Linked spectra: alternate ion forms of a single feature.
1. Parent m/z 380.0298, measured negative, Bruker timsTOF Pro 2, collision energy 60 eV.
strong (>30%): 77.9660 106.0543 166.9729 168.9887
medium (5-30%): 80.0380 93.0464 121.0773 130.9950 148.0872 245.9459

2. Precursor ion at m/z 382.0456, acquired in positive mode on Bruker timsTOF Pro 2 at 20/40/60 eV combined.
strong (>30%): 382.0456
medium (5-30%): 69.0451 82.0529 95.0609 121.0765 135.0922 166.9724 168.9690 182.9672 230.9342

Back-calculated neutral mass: 381.0371 from 380.0298 as [M-H]-; 381.0383 from 382.0456 as [M+H]+.
FORMULA	C16H16ClN3O2S2
FRAGMENTS	from the [M-H]- precursor, 245.9459 C8H5ClNO2S2-; 168.9887 C8H6ClS-; 166.9729 C8H4ClS-; 106.0543 C6H6N2-; 77.9660 NO2S-
SMILES	O=S(=O)(c1csc2ccc(Cl)cc12)N1CCCCC1c1ncc[nH]1
NAME	1-[(5-chloro-1-benzothiophen-3-yl)sulfonyl]-2-(1H-imidazol-2-yl)piperidine
